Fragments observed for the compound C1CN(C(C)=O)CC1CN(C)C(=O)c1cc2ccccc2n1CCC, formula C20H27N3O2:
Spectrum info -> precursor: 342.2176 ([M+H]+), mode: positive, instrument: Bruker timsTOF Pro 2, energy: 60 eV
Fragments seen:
m/z (Th)   I(rel)     assignment
82.065     18         C5H8N+
89.039     33
91.055     17
116.051    44         C8H6N+
117.058    100        C8H7N+
130.066    80         C9H8N+
143.073    58         C10H9N+
144.045    70         C9H6NO+
158.097    26         C11H12N+
167.074    20         C12H9N+
168.082    44         C12H10N+
186.092    27         C12H12NO+
Ion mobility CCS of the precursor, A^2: 184.8
